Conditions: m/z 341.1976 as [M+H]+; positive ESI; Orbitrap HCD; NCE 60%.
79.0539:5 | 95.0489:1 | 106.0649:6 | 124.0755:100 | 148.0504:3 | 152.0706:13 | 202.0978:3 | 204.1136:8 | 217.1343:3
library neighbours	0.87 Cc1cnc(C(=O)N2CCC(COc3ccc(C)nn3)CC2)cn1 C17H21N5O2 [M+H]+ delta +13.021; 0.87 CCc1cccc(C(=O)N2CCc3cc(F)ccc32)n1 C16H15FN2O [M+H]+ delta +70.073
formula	C19H24N4O2
groups	amide, pyridine, piperidine
smiles	N1(C(=O)c2ncc(C)cc2C)CCCCC1c1nnc(C2CCC2)o1
